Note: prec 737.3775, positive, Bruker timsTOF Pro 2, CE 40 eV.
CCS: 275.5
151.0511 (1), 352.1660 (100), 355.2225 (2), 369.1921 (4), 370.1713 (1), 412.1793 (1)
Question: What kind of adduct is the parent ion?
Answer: [2M+H]+
Question: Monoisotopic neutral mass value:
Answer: 368.1848
Question: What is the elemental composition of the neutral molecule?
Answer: C20H24N4O3
Question: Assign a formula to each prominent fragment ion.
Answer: 369.1921 C20H25N4O3+; 352.1660 C20H22N3O3+
Question: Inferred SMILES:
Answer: Cc1ccc(C(=O)NC2CCN(C(=O)c3cc(C(N)=O)cn3C)CC2)cc1
Question: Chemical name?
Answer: 1-methyl-5-[4-(4-methylbenzamido)piperidine-1-carbonyl]-1H-pyrrole-3-carboxamide
